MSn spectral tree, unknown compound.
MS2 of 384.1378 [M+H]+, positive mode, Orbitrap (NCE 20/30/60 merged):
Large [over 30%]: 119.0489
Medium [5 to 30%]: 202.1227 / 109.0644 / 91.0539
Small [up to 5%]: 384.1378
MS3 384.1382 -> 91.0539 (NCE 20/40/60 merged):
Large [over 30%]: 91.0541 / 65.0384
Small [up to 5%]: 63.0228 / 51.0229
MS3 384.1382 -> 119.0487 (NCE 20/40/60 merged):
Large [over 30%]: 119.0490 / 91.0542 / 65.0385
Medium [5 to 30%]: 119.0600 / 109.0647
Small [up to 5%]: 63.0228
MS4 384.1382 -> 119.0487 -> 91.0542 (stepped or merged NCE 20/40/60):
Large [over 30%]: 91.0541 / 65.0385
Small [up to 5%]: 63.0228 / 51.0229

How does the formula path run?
C20H22N3O3S+ -(C13H15N3O3S)-> C7H7+
C20H22N3O3S+ -(C12H15N3O2S)-> C8H7O+ -(CO)-> C7H7+
formula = C20H21N3O3S
smiles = Cc1ccc(C(=O)N2CCC(N=C3NS(=O)(=O)c4ccccc43)CC2)cc1
